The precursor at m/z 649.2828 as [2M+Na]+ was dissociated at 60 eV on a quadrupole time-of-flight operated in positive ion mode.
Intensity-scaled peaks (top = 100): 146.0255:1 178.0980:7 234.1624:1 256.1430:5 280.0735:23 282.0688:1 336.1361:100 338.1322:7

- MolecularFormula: C14H23N3O3S
- What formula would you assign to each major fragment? 178.0980 C9H12N3O+
- Predicted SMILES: O=S(C)(=O)CCNC(=O)c1cc(C2CC2)n(C(C)(C)C)n1
